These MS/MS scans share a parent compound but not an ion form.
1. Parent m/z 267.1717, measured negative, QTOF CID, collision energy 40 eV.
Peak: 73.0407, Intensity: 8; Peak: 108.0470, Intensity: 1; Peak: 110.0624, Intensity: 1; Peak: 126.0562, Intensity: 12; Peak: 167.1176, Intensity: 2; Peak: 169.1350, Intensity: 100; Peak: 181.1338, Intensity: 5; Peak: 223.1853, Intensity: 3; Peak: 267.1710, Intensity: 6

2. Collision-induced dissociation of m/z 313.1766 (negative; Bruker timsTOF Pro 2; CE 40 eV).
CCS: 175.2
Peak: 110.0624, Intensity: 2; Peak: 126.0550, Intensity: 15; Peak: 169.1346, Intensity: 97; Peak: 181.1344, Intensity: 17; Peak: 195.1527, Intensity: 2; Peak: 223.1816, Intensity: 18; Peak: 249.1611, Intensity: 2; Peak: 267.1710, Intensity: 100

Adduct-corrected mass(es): 268.1790 from 267.1717 as [M-H]-; 268.1784 from 313.1766 as [M+HCOO]-.
Composition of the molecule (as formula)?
C14H24N2O3
Major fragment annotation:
from the [M-H]- precursor, 181.1338 C10H17N2O-, 169.1350 C9H17N2O-, 126.0562 C6H8NO2-, 73.0407 C2H5N2O-
What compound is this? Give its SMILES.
O=C(CN1CCC(C(=O)O)C1)NC1CCCCCC1
